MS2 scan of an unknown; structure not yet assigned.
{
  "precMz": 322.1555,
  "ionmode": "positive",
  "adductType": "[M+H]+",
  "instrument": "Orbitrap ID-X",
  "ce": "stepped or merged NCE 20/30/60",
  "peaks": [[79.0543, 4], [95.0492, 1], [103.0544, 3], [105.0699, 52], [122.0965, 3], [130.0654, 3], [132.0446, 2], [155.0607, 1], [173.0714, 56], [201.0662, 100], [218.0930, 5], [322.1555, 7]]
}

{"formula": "C19H19N3O2", "smiles": "CC(NC(=O)CCc1nc2ccccc2c(=O)[nH]1)c1ccccc1"}
